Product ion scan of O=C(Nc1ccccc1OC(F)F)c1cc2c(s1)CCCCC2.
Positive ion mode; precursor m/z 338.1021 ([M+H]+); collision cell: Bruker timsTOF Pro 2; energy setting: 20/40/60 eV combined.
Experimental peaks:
91.0545:3 97.0111:2 115.0547:3 117.0702:6 120.0448:11 123.0268:2 125.0060:3 179.0533:100 181.0499:6 318.0964:5 338.1031:8
CCS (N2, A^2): 176.1
